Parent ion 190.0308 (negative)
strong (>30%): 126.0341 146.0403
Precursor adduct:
[M-H]-
Which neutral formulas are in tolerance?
C10H6FNO2 (-0.9 ppm), C5H7ClFN5 (+3.5 ppm)
State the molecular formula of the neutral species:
C10H6FNO2
Which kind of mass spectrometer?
Orbitrap ID-X
Collision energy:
NCE 60
